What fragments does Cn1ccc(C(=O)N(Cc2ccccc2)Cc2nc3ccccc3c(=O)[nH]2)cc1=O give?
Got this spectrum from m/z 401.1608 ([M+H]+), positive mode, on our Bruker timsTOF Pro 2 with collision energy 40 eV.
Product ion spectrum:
91.0547: 999 <C7H7+>
198.0921: 70
136.0398: 62 <C7H6NO2+>
226.0868: 50 <C14H12NO2+>
108.0449: 28 <C6H6NO+>
80.0499: 23 <C5H6N+>
141.0706: 23
